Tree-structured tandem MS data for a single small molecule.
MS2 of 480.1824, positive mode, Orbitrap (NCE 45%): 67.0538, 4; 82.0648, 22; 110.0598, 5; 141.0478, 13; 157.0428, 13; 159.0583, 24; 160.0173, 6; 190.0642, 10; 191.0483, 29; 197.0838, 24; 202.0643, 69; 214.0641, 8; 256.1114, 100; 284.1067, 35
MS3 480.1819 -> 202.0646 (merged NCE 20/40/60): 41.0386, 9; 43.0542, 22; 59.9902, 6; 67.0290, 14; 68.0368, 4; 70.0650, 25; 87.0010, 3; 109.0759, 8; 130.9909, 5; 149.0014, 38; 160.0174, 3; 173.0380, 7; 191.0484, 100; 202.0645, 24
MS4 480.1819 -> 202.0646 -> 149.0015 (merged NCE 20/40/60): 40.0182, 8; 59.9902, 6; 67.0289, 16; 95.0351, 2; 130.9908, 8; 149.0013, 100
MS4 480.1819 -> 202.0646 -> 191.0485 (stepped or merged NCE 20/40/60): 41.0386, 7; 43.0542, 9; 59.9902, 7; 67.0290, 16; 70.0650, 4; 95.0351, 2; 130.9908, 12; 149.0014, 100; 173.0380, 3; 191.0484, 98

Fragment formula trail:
C22H31ClN5O3S+ -(C15H19ClN2O)-> C7H12N3O2S+
Question: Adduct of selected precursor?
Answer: [M+H]+
Question: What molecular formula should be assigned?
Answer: C22H30ClN5O3S
Question: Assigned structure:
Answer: CC(C)n1cnc(S(=O)(=O)N2CCC(C(=O)N3CCN(c4cccc(Cl)c4)CC3)CC2)c1
Question: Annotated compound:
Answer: 1-(3-CHLOROPHENYL)-4-(1-{[1-(PROPAN-2-YL)-1H-IMIDAZOL-4-YL]SULFONYL}PIPERIDINE-4-CARBONYL)PIPERAZINE
